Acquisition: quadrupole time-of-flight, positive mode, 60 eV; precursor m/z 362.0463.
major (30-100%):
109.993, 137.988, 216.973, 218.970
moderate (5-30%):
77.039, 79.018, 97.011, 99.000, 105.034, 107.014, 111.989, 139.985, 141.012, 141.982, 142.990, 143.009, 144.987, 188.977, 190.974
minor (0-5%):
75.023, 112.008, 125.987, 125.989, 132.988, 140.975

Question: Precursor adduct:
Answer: [M+H]+
Question: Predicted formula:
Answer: C14H16ClNO6S
Question: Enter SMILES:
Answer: O=C(c1cc(S(C)(=O)=O)ccc1Cl)N1CCOC(CC(=O)O)C1
Question: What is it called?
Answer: 2-[4-(2-chloro-5-methanesulfonylbenzoyl)morpholin-2-yl]acetic acid
